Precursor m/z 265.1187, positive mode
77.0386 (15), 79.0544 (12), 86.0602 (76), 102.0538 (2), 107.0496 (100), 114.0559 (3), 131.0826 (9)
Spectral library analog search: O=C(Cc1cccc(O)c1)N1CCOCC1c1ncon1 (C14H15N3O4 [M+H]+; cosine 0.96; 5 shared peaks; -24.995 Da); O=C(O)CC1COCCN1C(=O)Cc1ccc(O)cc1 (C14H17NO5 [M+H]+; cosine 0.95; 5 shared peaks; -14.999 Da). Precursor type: [M+H]+. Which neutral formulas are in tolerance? C13H16N2O4 (+1.6 ppm), C14H12N6 (-3.5 ppm), C11H13FN6O (-7.8 ppm); 17 CHNOPSFCl formulas within 10 ppm. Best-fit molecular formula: C13H16N2O4. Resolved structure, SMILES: NC(=O)C1CN(C(=O)Cc2ccccc2O)CCO1. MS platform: Bruker timsTOF Pro 2. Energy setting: 40 eV. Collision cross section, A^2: 155.2.
